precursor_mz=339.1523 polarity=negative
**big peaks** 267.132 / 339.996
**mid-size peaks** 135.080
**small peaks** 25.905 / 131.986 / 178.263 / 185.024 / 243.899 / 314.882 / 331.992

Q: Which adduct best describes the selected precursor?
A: [M-H]-
Q: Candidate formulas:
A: C22H25ClO (+0.5 ppm), C17H22F2N2O3 (-0.8 ppm), C15H27F2O4P (-5.7 ppm); 46 CHNOPSFCl formulas within 10 ppm
Q: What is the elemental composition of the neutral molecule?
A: C17H22F2N2O3
Q: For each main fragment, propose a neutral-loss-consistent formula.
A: 267.132 C14H17F2N2O-
Q: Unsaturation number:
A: 7
Q: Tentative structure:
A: COCC(=O)NC(C(=O)NC1CC1c1ccc(F)cc1F)C(C)C
Q: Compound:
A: (2S)-N-[2-(2,4-difluorophenyl)cyclopropyl]-2-(2-methoxyacetamido)-3-methylbutanamide
Q: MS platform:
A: Bruker timsTOF Pro 2
Q: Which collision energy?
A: 20 eV
Q: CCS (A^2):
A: 202.5
